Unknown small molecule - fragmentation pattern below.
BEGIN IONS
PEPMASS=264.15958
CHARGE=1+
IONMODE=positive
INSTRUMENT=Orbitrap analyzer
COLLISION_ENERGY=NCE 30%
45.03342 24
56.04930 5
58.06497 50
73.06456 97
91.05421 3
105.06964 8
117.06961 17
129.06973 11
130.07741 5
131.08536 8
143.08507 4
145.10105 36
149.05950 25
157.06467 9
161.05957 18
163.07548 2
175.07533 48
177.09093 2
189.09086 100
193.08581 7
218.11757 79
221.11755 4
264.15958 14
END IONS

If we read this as [M+H]+, the neutral should be 264.15958 - 1.0073 = 263.1523 Da.
5 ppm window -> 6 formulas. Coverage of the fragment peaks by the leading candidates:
C15H21NO3 +0.6 ppm, 98%
C10H22ClN5O +3.9 ppm, 72%
C9H22N5O2P +4.5 ppm, 87%
Note: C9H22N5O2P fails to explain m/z 221.11755, but C15H21NO3 accounts for it as C13H17O3+.
Best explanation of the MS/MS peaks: C15H21NO3 (+0.6 ppm, RDBE 6).
Product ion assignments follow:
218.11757 C13H16NO2+, loss of ethanol (C2H6O)
189.09086 C12H13O2+, loss of C3H9NO
175.07533 C11H11O2+, loss of C4H11NO
161.05957 C10H9O2+, loss of C5H13NO
149.05950 C9H9O2+, loss of C6H13NO
145.10105 C11H13+, loss of C4H9NO3
73.06456 C4H9O+, loss of C11H13NO2
58.06497 C3H8N+, loss of C12H14O3
45.03342 C2H5O+, loss of C13H17NO2
Correct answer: CCOC1CCNC(c2ccc(C(=O)OC)cc2)C1 with formula C15H21NO3
